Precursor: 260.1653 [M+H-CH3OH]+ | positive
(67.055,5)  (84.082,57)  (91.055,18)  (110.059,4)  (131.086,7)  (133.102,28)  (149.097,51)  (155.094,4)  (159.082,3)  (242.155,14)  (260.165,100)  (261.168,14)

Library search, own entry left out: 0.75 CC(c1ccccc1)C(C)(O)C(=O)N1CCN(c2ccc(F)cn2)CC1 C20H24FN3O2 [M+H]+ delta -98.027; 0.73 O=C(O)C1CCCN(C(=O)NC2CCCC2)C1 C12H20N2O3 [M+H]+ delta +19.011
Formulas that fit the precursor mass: C10H25N7OS (+0.4 ppm), C17H25NO3 (+2.7 ppm), C12H26ClN5O (+5.7 ppm), C11H26N5O2P (+6.3 ppm), C10H22FN7O2 (+8.0 ppm); 10 CHNOPSFCl formulas within 10 ppm
Molecular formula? C17H25NO3
Annotated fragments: 149.097 C10H13O+; 133.102 C10H13+; 84.082 C5H10N+
What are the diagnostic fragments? 91.055 = benzyl/tropylium
Predicted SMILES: COC1(CNC(=O)C(C)(O)C(C)c2ccccc2)CCC1
MS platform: Bruker timsTOF Pro 2
CE: 20 eV
CCS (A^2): 159.9
